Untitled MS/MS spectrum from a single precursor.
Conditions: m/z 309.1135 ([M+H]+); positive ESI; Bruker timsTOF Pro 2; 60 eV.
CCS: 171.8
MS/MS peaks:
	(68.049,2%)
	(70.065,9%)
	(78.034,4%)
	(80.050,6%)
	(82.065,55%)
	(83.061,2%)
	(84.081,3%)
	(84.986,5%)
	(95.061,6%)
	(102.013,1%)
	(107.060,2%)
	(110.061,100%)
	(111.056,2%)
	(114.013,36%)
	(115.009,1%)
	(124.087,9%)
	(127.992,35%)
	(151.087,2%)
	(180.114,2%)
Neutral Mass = 308.1055
Precursor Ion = C12H17N6O2S+
Fragments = 114.013 C3H4N3S+, 110.061 C6H8NO+, 82.065 C5H8N+
Diagnostic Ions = 70.065 = pyrrolinium (proline/pyrrolidine immonium)
Formula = C12H16N6O2S
Rdbe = 8
Groups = amide, tertiary amine, pyrrolidine
Smiles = C1CCN(CC(=O)Nc2nncs2)C1c1noc(CC)n1
Name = 2-[2-(5-ethyl-1,2,4-oxadiazol-3-yl)pyrrolidin-1-yl]-N-(1,3,4-thiadiazol-2-yl)acetamide
